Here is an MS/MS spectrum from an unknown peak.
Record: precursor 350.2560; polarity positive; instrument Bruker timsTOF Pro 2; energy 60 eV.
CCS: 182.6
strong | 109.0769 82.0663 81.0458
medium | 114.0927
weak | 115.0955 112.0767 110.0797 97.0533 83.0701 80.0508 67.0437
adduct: [M+H]+
formula: C18H31N5O2
smiles: CCn1cc(CN2CCCN(C(=O)C3CC(OC)CN3C)CC2)cn1
